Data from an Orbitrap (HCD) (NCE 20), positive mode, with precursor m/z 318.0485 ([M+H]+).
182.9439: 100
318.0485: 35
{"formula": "C16H16BrNO", "fragments": "182.9439 C7H4BrO+", "smiles": "O=C(NCCCc1ccccc1)c1ccccc1Br"}
